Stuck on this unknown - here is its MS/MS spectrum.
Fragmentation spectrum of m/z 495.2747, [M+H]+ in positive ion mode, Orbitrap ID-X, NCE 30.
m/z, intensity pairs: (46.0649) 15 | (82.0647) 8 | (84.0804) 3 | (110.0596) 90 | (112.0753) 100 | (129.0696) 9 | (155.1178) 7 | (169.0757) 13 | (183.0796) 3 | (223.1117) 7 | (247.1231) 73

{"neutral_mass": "494.2682", "precursor_ion": "C31H35N4O2+", "formula": "C31H34N4O2", "rdbe": "17", "smiles": "CCC(=C(c1ccc(OCCNCC=CC(=O)N(C)C)cc1)c1ccc2[nH]ncc2c1)c1ccccc1"}
